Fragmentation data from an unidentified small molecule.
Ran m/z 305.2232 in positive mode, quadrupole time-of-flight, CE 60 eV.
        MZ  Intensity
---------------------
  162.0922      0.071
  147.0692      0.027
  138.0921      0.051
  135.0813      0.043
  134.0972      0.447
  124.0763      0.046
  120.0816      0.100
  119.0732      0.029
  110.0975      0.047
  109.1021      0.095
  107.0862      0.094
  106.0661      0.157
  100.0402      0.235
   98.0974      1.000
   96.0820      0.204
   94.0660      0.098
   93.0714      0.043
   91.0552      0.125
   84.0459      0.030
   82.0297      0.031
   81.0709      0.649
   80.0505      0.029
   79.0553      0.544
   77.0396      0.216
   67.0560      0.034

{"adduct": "[M+H]+", "neutral_mass": "304.2151", "precursor_ion": "C18H29N2O2+", "fragments": "98.0974 C6H12N+, 81.0709 C6H9+, 79.0553 C6H7+", "formula": "C18H28N2O2", "rdbe": "6", "groups": "amide", "smiles": "CC(C)(C)c1cnc(CCC(=O)NCC2CC3CCC2C3)o1"}
